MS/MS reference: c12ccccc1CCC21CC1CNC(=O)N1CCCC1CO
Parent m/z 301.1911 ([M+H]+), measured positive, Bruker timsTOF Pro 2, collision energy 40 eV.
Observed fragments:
mz:157.102 int:33 C12H13+ | mz:142.078 int:10 C11H10+ | mz:129.070 int:88 C10H9+ | mz:128.068 int:16 | mz:115.054 int:23 C9H7+ |
mz:111.044 int:5 C6H7O2+ | mz:102.092 int:100 C5H12NO+ | mz:100.076 int:6 C5H10NO+ | mz:91.054 int:6 C7H7+ | mz:85.065 int:24 C5H9O+ |
mz:84.081 int:62 C5H10N+ | mz:67.054 int:11 C5H7+
Collision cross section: 165.8
